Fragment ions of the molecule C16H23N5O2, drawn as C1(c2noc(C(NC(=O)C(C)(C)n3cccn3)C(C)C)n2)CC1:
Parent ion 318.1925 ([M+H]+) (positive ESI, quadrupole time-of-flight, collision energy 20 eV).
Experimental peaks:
>30%: 222.1605, 250.1556, 318.1932. 5-30%: 109.0766, 140.1074, 165.1027, 208.1449. <5%: 69.0341, 69.0454, 112.1127, 232.1449.
Ion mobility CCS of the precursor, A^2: 175.4
